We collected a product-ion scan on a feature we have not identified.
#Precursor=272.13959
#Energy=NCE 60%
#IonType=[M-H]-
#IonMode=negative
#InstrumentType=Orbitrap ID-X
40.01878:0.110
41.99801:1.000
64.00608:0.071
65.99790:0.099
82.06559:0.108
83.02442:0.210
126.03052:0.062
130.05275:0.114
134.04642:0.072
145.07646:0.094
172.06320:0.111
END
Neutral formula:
C15H19N3O2
Suggested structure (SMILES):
CC(Nc1cc(=O)n(C(C)C)c(=O)[nH]1)c1ccccc1
Can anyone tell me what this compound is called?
Mavacamten
